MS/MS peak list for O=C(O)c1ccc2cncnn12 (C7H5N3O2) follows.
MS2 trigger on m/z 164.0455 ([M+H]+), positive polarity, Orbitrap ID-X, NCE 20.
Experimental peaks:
93.0445;4 120.0555;42 [C6H6N3+] 136.0505;4 [C6H6N3O+] 146.0348;14 [C7H4N3O+]
164.0454;100 [C7H6N3O2+]
